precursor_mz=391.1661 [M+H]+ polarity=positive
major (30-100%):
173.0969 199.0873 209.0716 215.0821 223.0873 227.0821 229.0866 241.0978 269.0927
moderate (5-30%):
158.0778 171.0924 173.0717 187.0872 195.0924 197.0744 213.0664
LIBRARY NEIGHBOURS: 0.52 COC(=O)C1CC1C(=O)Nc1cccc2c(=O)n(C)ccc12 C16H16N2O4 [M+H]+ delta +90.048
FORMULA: C23H22N2O4
SMILES: Cc1ccc(OCc2ccc(C(=O)N3CCC(=O)Nc4ccccc43)o2)c(C)c1
INSTRUMENT: Bruker timsTOF Pro 2
COLLISION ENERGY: 40 eV
CCS: 189.9
